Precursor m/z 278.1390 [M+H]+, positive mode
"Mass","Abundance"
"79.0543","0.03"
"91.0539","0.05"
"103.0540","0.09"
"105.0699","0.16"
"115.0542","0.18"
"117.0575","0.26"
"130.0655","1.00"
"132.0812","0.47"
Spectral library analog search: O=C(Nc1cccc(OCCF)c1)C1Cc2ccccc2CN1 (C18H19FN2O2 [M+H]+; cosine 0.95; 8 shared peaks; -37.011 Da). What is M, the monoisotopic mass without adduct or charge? 277.1314. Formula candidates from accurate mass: C15H19NO4 (+1.1 ppm), C13H21F2NOS (+1.9 ppm), C16H15N5 (-3.7 ppm), C13H24FNS2 (-6.1 ppm), C6H18F3N7S (+7.5 ppm); 15 CHNOPSFCl formulas within 10 ppm. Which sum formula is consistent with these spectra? C15H19NO4. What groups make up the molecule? carboxylic acid; amide; methoxy; benzene ring. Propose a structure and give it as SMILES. O(C)C(C)CC(=O)N1Cc2ccccc2CC1C(=O)O. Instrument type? Bruker timsTOF Pro 2. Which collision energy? 60 eV. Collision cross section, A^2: 160.2.
